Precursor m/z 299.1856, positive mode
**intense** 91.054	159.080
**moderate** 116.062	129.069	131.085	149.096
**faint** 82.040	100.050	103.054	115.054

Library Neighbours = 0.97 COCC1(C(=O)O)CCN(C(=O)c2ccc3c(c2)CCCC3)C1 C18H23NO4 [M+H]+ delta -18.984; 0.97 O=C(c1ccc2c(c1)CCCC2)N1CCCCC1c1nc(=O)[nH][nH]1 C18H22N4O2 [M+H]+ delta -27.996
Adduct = [M+H]+
Formula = C17H22N4O
Fragments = 159.080 C11H11O+, 131.085 C10H11+, 129.069 C10H9+, 116.062 C9H8+, 91.054 C7H7+
Diagnostic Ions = 91.054 = benzyl/tropylium
Smiles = c1(C(=O)NCc2nncn2C(C)C)ccc2c(c1)CCCC2
Instrument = Orbitrap ID-X
Collision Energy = 60% (normalized)
